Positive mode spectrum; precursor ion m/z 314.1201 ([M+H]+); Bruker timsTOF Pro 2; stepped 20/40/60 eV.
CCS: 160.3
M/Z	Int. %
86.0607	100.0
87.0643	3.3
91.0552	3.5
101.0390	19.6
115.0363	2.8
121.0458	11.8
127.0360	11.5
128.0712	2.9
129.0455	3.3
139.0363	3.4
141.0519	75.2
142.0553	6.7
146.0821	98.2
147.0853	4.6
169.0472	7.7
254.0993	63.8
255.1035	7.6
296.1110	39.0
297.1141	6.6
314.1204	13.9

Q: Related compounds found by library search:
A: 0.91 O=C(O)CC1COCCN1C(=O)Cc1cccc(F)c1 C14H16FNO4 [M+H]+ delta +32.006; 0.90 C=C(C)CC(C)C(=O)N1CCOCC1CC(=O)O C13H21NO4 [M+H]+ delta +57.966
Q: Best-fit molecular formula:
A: C15H17F2NO4
Q: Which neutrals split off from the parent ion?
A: H2O (water) to 296.1110; C2H4O2 (acetic acid) to 254.0993
Q: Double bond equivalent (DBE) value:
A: 7
Q: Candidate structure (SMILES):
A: O=C(O)CC1COCCN1C(=O)CCc1cccc(F)c1F
